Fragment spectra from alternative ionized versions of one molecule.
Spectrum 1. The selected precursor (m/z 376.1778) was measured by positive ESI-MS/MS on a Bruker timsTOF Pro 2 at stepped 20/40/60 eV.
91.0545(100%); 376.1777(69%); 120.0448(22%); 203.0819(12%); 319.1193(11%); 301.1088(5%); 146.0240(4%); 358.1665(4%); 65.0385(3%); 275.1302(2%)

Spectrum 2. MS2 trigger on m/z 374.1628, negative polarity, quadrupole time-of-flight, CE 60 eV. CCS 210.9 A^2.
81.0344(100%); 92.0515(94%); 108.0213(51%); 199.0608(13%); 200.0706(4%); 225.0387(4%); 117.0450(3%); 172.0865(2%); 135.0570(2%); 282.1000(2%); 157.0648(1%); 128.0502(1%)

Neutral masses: 375.1705 from 376.1778 as [M+H]+; 375.1701 from 374.1628 as [M-H]-.
From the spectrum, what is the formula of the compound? C21H21N5O2. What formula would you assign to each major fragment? from the [M-H]- precursor, 199.0608 C10H7N4O-, 108.0213 C4H2N3O-, 92.0515 C6H6N-. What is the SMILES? O=C(Nc1ccc(C(=O)Nc2ccn(Cc3ccccc3)n2)cc1)NC1CC1. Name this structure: N-(1-benzyl-1H-pyrazol-3-yl)-4-[(cyclopropylcarbamoyl)amino]benzamide.
